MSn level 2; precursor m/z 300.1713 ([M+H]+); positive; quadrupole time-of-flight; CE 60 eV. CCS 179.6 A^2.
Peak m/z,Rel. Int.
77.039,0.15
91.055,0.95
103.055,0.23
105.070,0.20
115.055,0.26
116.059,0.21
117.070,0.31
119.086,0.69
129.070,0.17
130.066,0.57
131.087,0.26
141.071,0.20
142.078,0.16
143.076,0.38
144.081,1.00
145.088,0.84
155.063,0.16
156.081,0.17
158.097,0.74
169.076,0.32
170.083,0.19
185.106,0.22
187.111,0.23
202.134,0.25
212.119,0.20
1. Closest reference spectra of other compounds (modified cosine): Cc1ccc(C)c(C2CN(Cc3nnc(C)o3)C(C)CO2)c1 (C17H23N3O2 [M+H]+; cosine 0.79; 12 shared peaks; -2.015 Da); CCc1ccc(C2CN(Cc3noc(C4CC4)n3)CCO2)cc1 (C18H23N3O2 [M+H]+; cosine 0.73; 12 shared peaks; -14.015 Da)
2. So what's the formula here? C17H21N3O2
3. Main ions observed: 202.134 C12H16N3+; 169.076 C11H9N2+; 119.086 C9H11+; 117.070 C9H9+; 103.055 C8H7+
4. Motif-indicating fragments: 77.039 = phenyl
5. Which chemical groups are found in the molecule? amide; benzene ring; pyrazole
6. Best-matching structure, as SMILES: Cc1cc(C)c(-c2cc(NC(=O)C3CCOC3)n[nH]2)cc1C
